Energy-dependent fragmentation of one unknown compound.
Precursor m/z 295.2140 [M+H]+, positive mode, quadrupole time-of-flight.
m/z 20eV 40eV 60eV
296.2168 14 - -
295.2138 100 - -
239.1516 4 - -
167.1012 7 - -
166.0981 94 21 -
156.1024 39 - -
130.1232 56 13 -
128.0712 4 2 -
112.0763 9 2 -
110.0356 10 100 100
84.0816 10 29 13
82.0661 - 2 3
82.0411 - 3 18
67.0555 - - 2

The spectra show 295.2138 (C15H27N4O2+) as the strongest signal at low energy, with 110.0356 (C4H4N3O+) taking its place at high energy.
Product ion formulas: 166.0981 C8H12N3O+; 156.1024 C8H14NO2+; 130.1232 C7H16NO+; 110.0356 C4H4N3O+; 84.0816 C5H10N+; 82.0411 C3H4N3+. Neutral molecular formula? C15H26N4O2. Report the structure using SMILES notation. CCOCC1CCN(C(=O)Nc2cnn(CC(C)C)c2)C1.
